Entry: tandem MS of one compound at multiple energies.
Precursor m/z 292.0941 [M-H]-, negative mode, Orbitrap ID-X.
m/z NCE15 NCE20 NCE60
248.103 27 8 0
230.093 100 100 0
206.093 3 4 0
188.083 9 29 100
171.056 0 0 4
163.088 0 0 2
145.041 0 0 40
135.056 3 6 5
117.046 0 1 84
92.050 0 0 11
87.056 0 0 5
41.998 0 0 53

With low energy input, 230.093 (C12H12N3O2-) is the prominent product ion; with high energy input, 188.083 (C10H10N3O-) is.
Which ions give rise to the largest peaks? 248.103 C12H14N3O3-, 230.093 C12H12N3O2-, 188.083 C10H10N3O-, 145.041 C8H5N2O-, 117.046 C7H5N2-, 92.050 C6H6N-, 41.998 CNO-
Write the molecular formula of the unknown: C13H15N3O5
npclassifier: Alkaloids / Anthranilic acid alkaloids
Report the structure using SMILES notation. CC(NC(=O)CC(=O)O)C(=O)Nc1ccccc1C(N)=O
Exam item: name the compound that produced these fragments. 3-[[1-(2-carbamoylanilino)-1-oxopropan-2-yl]amino]-3-oxopropanoic acid
Taxa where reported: Penicillium chrysogenum
